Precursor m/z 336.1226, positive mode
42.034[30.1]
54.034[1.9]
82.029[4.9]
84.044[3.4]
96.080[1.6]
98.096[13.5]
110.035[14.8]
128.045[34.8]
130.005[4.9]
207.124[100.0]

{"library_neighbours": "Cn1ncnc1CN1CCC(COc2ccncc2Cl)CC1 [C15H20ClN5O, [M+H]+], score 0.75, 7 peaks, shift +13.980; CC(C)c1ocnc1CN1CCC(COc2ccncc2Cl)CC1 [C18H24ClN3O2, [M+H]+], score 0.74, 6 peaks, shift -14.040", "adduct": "[M+H]+", "formula": "C15H18ClN5O2", "fragments": "207.124 C10H15N4O+, 130.005 C5H5ClNO+, 110.035 C4H4N3O+, 98.096 C6H12N+, 84.044 C4H6NO+, 82.029 C4H4NO+, 42.034 C2H4N+", "smiles": "Cn1cc(C(=O)N2CCC(COc3ccncc3Cl)CC2)nn1", "instrument": "Orbitrap ID-X, MSn scans merged into one pseudo-MS2", "collision_energy": "merged NCE 15/20/40/60"}
